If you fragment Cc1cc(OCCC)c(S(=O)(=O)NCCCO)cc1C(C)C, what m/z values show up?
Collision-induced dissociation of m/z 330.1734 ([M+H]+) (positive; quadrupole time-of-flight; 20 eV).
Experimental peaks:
76.077 (2), 109.066 (3), 151.112 (4), 167.053 (3), 177.092 (3), 181.069 (9), 193.069 (7), 193.159 (3), 195.048 (7), 195.085 (3), 197.064 (100), 209.100 (2), 213.059 (4), 237.096 (5), 246.080 (2), 255.106 (12), 270.117 (4), 288.128 (15), 312.163 (4), 330.175 (23)
Ion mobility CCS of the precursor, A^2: 181.2
